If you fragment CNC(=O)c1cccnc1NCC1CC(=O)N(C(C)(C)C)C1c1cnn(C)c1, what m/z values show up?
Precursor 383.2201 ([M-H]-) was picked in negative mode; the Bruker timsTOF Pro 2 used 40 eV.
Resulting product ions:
strong (>30%): 93.0458 [C5H5N2-] 121.0768 [C7H9N2-] 220.1449 [C12H18N3O-] 270.1358 [C14H16N5O-] 383.2197 [C20H27N6O2-]
medium (5-30%): 81.0455 [C4H5N2-] 106.0661 [C7H8N-] 133.0771 [C8H9N2-] 138.0924 [C8H12NO-] 150.0674 [C7H8N3O-] 159.0571 [C9H7N2O-] 161.0602 164.0838 [C8H10N3O-] 176.0819 [C9H10N3O-] 326.2008 [C18H24N5O-] 326.2247 [C18H26N6-]
weak (<5%): 108.0308 119.0238 [C6H3N2O-] 147.0447 159.0624
CCS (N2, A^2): 198.1
